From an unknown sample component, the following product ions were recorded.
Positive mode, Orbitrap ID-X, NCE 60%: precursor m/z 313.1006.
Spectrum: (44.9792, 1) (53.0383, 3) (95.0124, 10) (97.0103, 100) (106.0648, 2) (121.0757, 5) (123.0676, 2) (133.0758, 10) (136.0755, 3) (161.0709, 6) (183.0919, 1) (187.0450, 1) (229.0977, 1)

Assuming [M+H]+, subtracting the adduct gives 313.1006 - 1.0073 = 312.0933 Da for the neutral.
A 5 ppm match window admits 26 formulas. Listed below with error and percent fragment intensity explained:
C8H18FN6O2PS -0.1 ppm, 100%
C17H16N2O2S +0.2 ppm, 100%
C14H17FN2O3S -3.4 ppm, 100%
Tied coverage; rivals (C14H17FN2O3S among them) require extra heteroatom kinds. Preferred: C17H16N2O2S, +0.2 ppm, RDBE 11.
Diagnostic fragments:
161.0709 C9H9N2O+, loss of C8H8OS
133.0758 C8H9N2+, loss of C9H8O2S
121.0757 C7H9N2+, loss of C10H8O2S
97.0103 C5H5S+, loss of C12H12N2O2
95.0124 C5H3O2+, loss of C12H14N2S
53.0383 C4H5+, loss of C13H12N2O2S
Pieces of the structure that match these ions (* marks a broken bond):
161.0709 *CNc1ccc(NC(*)=O)c(C)c1
133.0758 *CNc1ccc(N*)c(C)c1
121.0757 *Nc1ccc(N*)c(C)c1
97.0103 *Cc1cccs1
These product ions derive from Cc1cc(NCc2cccs2)ccc1NC(=O)c1ccco1, molecular formula C17H16N2O2S.
